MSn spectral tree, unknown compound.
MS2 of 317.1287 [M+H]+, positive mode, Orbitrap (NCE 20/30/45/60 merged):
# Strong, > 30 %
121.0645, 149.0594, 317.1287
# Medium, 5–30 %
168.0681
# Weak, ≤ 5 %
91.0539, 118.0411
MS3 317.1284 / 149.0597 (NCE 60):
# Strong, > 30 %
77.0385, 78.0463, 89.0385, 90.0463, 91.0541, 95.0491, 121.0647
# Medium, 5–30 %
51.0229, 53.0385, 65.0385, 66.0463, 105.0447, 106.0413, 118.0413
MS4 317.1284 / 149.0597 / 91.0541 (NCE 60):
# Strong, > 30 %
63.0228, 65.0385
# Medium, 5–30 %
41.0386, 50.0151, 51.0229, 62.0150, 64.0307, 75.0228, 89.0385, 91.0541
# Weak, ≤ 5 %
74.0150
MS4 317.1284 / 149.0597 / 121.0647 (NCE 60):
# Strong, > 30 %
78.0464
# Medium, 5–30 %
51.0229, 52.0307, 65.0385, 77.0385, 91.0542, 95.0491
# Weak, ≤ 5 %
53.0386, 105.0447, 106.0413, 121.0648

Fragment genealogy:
C20H17N2O2+, minus C11H8N2 gives C9H9O2+, minus C2H2O2 gives C7H7+
C20H17N2O2+, minus C11H8N2 gives C9H9O2+, minus CO gives C8H9O+
FORMULA: C20H16N2O2
SMILES: c1cc(OC(C)=O)ccc1Cn1cnc2cc3ccccc3cc21
